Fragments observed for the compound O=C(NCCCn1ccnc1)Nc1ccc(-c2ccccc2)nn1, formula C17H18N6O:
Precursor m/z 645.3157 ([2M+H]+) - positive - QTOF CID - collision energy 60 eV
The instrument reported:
69.0462 0.03 C3H5N2+
126.1035 0.07 C6H12N3+
152.0826 1.00 C7H10N3O+
172.0878 0.47 C10H10N3+
198.0686 0.06
227.0933 0.03 C12H11N4O+
255.1247 0.20 C14H15N4O+
Ion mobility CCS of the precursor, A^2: 234.9
